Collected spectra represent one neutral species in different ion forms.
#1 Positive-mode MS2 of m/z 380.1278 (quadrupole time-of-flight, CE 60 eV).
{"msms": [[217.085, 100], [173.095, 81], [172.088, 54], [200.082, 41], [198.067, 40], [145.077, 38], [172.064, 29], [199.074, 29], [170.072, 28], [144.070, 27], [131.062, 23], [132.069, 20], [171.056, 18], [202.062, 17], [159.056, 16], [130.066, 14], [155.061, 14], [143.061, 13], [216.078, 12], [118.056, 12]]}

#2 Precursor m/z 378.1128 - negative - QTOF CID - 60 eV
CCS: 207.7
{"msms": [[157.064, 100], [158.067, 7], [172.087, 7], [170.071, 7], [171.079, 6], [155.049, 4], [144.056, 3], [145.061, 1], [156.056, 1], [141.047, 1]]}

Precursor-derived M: 379.1205 from 380.1278 as [M+H]+, 379.1201 from 378.1128 as [M-H]-.
{"formula": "C17H21N3O5S", "fragments": "from the [M-H]- precursor, 172.087 C10H10N3-, 170.071 C10H8N3-", "smiles": "c1(NS(=O)(=O)CC2CCCCO2)ccc(-c2nn(C)cc2C(=O)O)cc1"}
